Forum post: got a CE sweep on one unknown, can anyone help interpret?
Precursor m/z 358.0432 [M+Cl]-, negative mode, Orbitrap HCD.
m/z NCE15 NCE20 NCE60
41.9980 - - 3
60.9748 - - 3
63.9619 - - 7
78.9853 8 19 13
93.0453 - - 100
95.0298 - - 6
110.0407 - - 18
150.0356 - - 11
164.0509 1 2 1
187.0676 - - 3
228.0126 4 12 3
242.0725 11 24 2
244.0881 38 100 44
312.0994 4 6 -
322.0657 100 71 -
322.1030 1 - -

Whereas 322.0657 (C14H13FN3O3S-) is the most intense fragment under gentle conditions, 93.0453 (C5H5N2-) prevails under harsh ones.
What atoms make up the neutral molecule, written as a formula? C14H14FN3O3S
Give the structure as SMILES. CS(=O)(=O)N(CC(=O)Nc1cccnc1)c1cccc(F)c1
